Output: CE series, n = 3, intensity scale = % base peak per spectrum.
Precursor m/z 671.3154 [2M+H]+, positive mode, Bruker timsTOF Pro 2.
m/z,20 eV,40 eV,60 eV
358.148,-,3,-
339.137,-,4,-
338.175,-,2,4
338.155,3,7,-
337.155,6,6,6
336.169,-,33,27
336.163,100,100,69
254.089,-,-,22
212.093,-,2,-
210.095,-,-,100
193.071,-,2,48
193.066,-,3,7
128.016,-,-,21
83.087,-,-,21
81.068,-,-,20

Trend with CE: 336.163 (C18H26NO3S+) dominant early, 210.095 (C11H16NOS+) dominant late.
FRAGMENTS: 336.163 C18H26NO3S+; 210.095 C11H16NOS+; 128.016 C5H6NOS+; 83.087 C6H11+; 81.068 C6H9+
FORMULA: C18H25NO3S
SMILES: O=C(NC1CCC(C(=O)O)CC1)c1csc(C2CCCCC2)c1
